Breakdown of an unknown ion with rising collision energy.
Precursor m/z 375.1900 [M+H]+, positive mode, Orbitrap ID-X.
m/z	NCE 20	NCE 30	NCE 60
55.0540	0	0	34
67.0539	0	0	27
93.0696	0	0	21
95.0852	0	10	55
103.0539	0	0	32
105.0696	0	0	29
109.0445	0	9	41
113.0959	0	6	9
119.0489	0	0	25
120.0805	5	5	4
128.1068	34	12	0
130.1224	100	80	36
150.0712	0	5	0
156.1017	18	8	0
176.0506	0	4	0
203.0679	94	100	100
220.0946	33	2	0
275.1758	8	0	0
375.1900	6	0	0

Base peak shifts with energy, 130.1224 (C7H16NO+) first, then 203.0679 (C10H10F3O+) at the top of the ramp.
FRAGMENTS	220.0946 C10H13F3NO+, 203.0679 C10H10F3O+, 156.1017 C8H14NO2+, 130.1224 C7H16NO+, 128.1068 C7H14NO+, 119.0489 C8H7O+, 105.0696 C8H9+, 103.0539 C8H7+
FORMULA	C18H25F3N2O3
SMILES	CC(CC1CCOC1)NC(=O)NCc1ccc(COCC(F)(F)F)cc1
